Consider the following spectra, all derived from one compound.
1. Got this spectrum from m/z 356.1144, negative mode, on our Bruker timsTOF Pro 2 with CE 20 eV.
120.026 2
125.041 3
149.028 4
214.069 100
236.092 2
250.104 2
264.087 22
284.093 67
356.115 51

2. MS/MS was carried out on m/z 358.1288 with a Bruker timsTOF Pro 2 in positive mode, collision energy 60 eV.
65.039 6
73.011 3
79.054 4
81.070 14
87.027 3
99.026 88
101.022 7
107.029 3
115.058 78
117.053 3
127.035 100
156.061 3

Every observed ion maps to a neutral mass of 357.1217 from 356.1144 as [M-H]-; 357.1215 from 358.1288 as [M+H]+.
Question: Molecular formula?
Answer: C17H21F2NO3S
Question: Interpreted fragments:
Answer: from the [M+H]+ precursor, 127.035 C7H5F2+; 115.058 C6H11S+; 99.026 C5H7S+; 81.070 C6H9+; 65.039 C5H5+
Question: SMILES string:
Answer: c1(F)c(F)cccc1CN(CCC(=O)O)C(=O)CC1CCSCC1
